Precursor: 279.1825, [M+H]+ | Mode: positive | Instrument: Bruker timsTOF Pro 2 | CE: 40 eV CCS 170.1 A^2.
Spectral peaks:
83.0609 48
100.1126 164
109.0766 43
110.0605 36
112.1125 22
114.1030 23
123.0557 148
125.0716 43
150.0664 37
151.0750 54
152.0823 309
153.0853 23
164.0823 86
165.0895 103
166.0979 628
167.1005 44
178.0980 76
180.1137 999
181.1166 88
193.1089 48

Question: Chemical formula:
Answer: C14H22N4O2
Question: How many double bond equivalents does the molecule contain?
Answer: 6
Question: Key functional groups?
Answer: lactam; methoxy; piperazine; pyrimidine
Question: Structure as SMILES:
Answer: COc1cc(C)nc(N2CCN(CC(C)C)C(=O)C2)n1
